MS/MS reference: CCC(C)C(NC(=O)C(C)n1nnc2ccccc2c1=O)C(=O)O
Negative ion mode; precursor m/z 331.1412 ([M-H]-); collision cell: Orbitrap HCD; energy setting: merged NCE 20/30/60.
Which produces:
major: m/z 41.998 146.060 156.065 174.055 259.143
moderate: m/z 120.045 131.037 331.139
